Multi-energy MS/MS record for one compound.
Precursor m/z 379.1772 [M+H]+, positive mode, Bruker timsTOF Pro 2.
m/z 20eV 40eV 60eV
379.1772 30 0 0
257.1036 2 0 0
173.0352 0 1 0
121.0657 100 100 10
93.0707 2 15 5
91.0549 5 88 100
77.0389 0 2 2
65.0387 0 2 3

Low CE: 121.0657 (C8H9O+) most intense. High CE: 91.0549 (C7H7+) most intense.
Neutral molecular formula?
C21H22N4O3
Compound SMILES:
COc1ccccc1CN1CCN(C(=O)c2cccc(-c3nnco3)c2)CC1
